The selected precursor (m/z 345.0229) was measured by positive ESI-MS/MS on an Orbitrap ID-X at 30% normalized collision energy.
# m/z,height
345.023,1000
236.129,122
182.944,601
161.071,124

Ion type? [M+H]+
Monoisotopic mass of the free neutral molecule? 344.0160
Deduce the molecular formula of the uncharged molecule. C16H13BrN2O2
Fragmentation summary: 182.944 C7H4BrO+, 161.071 C9H9N2O+
Give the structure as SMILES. c1c(Br)cccc1C(=O)Nc1ccc2c(c1)CC(=O)N2C
